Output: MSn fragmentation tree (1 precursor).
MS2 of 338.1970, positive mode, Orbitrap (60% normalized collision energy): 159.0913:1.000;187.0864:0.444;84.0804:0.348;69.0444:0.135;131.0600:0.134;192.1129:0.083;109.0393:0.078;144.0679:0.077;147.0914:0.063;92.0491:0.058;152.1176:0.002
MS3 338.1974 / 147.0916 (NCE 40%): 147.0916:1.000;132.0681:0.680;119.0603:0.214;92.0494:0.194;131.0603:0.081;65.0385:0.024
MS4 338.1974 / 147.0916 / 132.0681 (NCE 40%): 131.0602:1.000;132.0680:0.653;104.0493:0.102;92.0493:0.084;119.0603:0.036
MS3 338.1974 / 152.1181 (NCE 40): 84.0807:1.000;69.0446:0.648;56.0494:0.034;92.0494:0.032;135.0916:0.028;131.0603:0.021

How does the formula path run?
C19H24N5O+, minus C10H13N3O gives C9H11N2+, minus CH3 gives C8H8N2+
C19H24N5O+, minus C11H10N2O gives C8H14N3+
1. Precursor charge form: [M+H]+
2. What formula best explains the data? C19H23N5O
3. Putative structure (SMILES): CCc1nc2ccccc2n1CC(=O)N1CCCCC1c1ncc[nH]1
